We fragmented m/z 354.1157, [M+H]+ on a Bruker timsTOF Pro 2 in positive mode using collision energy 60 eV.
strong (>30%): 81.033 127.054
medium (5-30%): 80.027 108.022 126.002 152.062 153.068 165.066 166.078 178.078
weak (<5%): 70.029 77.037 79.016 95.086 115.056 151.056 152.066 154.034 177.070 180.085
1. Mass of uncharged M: 353.1086
2. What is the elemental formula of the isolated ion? C20H20NO3S+
3. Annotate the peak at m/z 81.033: C5H5O+
4. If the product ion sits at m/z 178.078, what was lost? C6H10NO3S
5. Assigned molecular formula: C20H19NO3S
6. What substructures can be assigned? amide, thioether, benzene ring, furan
7. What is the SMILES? O=C(c1ccc(COc2ccc3ccccc3c2)o1)N1CCSCC1
